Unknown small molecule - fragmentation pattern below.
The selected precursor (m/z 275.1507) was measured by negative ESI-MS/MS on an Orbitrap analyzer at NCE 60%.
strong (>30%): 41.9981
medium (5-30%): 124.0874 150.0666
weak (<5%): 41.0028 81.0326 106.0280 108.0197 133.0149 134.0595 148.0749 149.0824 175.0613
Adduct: [M-H]-
Formula: C14H20N4O2
Smiles: CC#CCCCC(=O)Nc1c(C(N)=O)n[nH]c1C(C)C
